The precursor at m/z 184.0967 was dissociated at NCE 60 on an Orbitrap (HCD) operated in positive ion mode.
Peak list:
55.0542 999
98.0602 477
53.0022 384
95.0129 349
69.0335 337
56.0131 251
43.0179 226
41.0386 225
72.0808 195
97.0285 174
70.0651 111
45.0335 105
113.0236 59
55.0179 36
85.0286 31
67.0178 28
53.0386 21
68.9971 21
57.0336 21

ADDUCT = [M+H]+
FRAGMENTS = 98.0602 C5H8NO+, 55.0542 C4H7+, 53.0022 C3HO+
FORMULA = C9H13NO3
RDBE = 4
GROUPS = carboxylic acid, amide, pyrrolidine
SMILES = O=C(O)C1(C(=O)N2CCCC2)CC1
